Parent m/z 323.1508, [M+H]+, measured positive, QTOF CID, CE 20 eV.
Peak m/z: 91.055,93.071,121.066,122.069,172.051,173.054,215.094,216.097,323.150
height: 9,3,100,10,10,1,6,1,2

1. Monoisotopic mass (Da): 322.1430
2. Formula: C18H18N4O2
3. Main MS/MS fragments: 215.094 C11H11N4O+, 172.051 C9H6N3O+, 121.066 C8H9O+, 93.071 C7H9+, 91.055 C7H7+
4. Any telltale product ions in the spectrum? 91.055 = benzyl/tropylium
5. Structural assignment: COc1ccccc1CN(C)C(=O)c1cnn(-c2ccccc2)n1
